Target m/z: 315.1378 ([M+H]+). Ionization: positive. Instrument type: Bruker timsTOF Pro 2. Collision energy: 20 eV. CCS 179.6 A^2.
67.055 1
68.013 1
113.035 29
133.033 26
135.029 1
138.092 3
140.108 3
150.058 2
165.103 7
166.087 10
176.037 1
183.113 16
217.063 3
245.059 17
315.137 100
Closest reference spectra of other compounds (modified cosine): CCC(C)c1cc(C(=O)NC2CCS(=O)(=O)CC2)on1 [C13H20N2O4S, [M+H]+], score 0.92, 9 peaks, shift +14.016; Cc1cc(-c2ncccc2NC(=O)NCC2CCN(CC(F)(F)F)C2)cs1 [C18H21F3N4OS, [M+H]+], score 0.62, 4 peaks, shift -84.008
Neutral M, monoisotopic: 314.1300
Which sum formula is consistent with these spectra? C14H22N2O4S
Elemental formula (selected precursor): C14H23N2O4S+
Proposed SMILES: CCC(CC)c1cc(C(=O)NC2CCS(=O)(=O)CC2)on1
